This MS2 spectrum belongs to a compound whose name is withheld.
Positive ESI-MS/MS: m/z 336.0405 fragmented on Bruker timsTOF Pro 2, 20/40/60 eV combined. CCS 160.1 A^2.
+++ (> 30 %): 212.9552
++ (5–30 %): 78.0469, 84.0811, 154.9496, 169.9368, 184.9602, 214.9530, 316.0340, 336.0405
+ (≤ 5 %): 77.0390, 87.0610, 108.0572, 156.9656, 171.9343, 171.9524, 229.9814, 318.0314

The [M+H]+ assignment implies a neutral mass of 336.0405 - 1.0073 = 335.0332 Da.
The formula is C13H16BrF2NO2 (-0.1 ppm, RDBE 5).
Fragment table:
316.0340 C13H16BrFNO2+, loss of hydrogen fluoride (FH)
212.9552 C8H6BrO2+, loss of C5H11F2N
154.9496 C6H4Br+, loss of C7H13F2NO2
84.0811 C5H10N+, loss of C8H7BrF2O2
78.0469 C6H6+, loss of C7H11BrF2NO2
Answer: C13H16BrF2NO2, COc1ccc(Br)c(C(=O)NCCCC(C)(F)F)c1
